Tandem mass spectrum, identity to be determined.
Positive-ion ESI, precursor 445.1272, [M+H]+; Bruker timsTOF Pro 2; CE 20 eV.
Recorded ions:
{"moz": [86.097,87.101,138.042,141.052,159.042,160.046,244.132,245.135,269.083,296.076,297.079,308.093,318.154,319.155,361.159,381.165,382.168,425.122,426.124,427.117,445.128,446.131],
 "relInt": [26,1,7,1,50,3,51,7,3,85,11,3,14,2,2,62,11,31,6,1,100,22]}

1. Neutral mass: 444.1191
2. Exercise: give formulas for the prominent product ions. 425.122 C17H19F2N6O3S+, 86.097 C5H12N+
3. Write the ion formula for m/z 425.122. C17H19F2N6O3S+
4. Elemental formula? C17H19F3N6O3S
5. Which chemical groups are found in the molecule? sulfonamide, benzene ring, trifluoromethyl
6. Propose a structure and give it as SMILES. CC(C)CC(NS(=O)(=O)Cc1cccc(C(F)(F)F)c1)c1nc(-c2nnc[nH]2)no1
